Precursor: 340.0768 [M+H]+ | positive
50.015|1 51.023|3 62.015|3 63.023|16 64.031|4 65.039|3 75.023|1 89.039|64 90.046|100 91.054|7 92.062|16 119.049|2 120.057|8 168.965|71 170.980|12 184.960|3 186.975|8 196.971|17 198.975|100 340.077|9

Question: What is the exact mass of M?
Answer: 339.0695
Question: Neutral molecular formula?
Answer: C13H18BrN5O
Question: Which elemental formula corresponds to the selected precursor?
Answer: C13H19BrN5O+
Question: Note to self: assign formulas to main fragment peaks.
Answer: 198.975 C8H8BrO+, 168.965 C7H6Br+, 92.062 C7H8+, 90.046 C7H6+, 89.039 C7H5+
Question: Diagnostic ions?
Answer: 91.054 = benzyl/tropylium
Question: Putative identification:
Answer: N-(5-bromo-2-methoxybenzyl)-2-butyl-2H-tetrazol-5-amine
Question: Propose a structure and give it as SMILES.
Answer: CCCCn1nnc(NCc2cc(Br)ccc2OC)n1
Question: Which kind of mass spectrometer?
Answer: Orbitrap ID-X, MSn scans merged into one pseudo-MS2
Question: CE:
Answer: merged NCE 15/20/40/60
